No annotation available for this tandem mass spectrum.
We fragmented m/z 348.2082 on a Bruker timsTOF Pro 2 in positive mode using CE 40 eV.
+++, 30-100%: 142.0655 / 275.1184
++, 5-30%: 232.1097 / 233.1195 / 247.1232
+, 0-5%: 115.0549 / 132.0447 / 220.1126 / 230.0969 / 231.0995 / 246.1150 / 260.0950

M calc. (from [M+H]+): 348.2082 - 1.0073 = 347.2009 Da
Even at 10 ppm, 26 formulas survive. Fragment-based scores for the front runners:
C22H25N3O +3.3 ppm, 81%
C12H23F2N9O +4.5 ppm, 48%
C15H22FN9 +7.8 ppm, 51%
We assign C22H25N3O, which fits the MS/MS peaks best (+3.3 ppm; RDBE = 12).
Working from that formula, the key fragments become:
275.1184 C18H15N2O+, loss of C4H11N
247.1232 C17H15N2+, loss of C5H11NO
246.1150 C17H14N2+, loss of C5H12NO
142.0655 C10H8N+, loss of C12H18N2O
132.0447 C8H6NO+, loss of C14H20N2
Correct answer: Cc1ccc(NCc2cnc3ccccc3c2)cc1C(=O)N(C)C(C)C with formula C22H25N3O
